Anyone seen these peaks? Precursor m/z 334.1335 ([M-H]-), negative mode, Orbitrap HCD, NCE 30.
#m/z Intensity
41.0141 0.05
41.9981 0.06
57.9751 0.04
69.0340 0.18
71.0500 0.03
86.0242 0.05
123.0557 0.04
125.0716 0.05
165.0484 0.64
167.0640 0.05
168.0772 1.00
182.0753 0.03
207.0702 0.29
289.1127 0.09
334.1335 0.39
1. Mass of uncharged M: 335.1416
2. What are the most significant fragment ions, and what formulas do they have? 289.1127 C14H17N4OS-, 207.0702 C9H11N4S-, 125.0716 C6H9N2O-, 69.0340 C4H5O-, 41.9981 CNO-
3. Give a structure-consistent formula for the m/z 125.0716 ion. C6H9N2O-
4. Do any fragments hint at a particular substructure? 41.9981 = cyanate
5. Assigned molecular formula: C15H21N5O2S
6. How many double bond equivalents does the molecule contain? 8
7. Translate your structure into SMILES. NC(=O)C1(O)CCN(c2nn3cc(C4CCCC4)nc3s2)CC1
